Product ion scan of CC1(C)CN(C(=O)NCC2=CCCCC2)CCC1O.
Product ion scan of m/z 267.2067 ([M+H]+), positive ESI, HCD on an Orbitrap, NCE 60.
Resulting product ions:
ABUNDANT (above 30% of base peak):
138.0912, 112.1118, 95.0852, 70.0648, 67.0540, 57.0697, 55.0540
LESS ABUNDANT (5-30%):
82.0285
